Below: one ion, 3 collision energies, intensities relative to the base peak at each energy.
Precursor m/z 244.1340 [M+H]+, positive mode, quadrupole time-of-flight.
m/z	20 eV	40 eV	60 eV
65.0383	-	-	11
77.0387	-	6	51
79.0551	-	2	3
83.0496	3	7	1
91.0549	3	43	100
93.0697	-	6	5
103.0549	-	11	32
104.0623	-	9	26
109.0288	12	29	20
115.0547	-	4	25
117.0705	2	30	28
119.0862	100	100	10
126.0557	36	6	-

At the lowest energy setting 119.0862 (C9H11+) is the base peak; at the highest, 91.0549 (C7H7+) is.
FRAGMENTS: 126.0557 C6H8NO2+; 119.0862 C9H11+; 117.0705 C9H9+; 115.0547 C9H7+; 109.0288 C6H5O2+; 104.0623 C8H8+; 103.0549 C8H7+; 91.0549 C7H7+
FORMULA: C15H17NO2
SMILES: O=C(NC(C)c1ccccc1C)c1ccoc1C
